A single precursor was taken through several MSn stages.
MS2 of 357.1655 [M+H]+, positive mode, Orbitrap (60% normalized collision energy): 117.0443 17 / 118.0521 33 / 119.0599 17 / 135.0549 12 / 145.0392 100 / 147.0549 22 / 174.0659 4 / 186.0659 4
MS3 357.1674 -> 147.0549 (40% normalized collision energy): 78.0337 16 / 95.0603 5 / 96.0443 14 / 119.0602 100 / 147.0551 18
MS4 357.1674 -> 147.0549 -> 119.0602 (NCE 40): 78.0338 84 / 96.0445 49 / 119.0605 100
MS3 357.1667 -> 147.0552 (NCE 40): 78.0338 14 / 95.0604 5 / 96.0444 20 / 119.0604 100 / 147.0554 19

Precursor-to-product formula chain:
C17H21N6O3+ -(C9H14N4O2)-> C8H7N2O+ -(CO)-> C7H7N2+
{"formula": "C17H20N6O3", "smiles": "CCn1c(C2CC(OC)CN2C(=O)c2ccc3nccn3c2)n[nH]c1=O"}
